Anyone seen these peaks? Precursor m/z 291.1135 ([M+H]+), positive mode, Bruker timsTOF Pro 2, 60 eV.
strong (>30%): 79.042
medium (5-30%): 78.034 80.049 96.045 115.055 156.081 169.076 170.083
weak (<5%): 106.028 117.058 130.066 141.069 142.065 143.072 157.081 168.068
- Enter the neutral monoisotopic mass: 290.1055
- What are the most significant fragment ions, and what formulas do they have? 169.076 C11H9N2+, 168.068 C11H8N2+, 156.081 C11H10N+, 79.042 C5H5N+, 78.034 C5H4N+
- Anyone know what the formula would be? C18H14N2O2
- Total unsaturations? 13
- SMILES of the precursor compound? c1cnccc1C(=O)Nc1cccc(Oc2ccccc2)c1
